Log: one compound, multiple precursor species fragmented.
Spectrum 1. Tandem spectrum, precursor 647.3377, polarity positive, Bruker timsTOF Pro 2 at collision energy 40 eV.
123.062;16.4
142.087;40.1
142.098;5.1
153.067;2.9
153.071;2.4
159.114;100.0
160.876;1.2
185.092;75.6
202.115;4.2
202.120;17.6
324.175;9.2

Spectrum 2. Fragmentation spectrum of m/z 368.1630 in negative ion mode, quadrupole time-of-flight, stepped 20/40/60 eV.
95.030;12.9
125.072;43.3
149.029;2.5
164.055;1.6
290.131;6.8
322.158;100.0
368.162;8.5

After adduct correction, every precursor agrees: 323.1652 from 647.3377 as [2M+H]+, 323.1648 from 368.1630 as [M+HCOO]-.
Question: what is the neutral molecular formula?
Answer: C16H22FN3O3
Question: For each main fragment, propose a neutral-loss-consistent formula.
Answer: from the [2M+H]+ precursor, 202.120 C8H16N3O3+, 185.092 C8H13N2O3+, 159.114 C7H15N2O2+, 142.098 C6H12N3O+, 142.087 C7H12NO2+
Question: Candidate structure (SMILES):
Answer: COC(=O)N1CCCC(NC(=O)NC(C)c2ccc(F)cc2)C1
